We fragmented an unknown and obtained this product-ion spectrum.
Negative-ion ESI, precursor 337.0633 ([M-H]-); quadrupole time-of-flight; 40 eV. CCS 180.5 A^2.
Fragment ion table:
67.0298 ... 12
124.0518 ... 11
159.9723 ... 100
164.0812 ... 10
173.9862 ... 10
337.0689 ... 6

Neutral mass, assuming [M-H]-: 337.0633 + 1.0073 = 338.0706 Da.
My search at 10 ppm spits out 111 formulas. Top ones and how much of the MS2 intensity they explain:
C12H19ClN2O5S +0.8 ppm, 100%
C11H19N2O6PS +1.3 ppm, 100%
C15H16Cl2N4O +1.4 ppm, 100%
Rather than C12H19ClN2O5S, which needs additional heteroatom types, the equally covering C15H16Cl2N4O is selected (+1.4 ppm, RDBE 9).
Main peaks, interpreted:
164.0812 C8H10N3O-, loss of C7H5Cl2N
159.9723 C6H4Cl2N-, loss of C9H11N3O
124.0518 C5H6N3O-, loss of C10H9Cl2N
67.0298 C3H3N2-, loss of C12H12Cl2N2O
Answer: N-[1-(2,4-dichlorophenyl)pyrrolidin-3-yl]-2-(1H-pyrazol-1-yl)acetamide; C15H16Cl2N4O; O=C(Cn1cccn1)NC1CCN(c2ccc(Cl)cc2Cl)C1
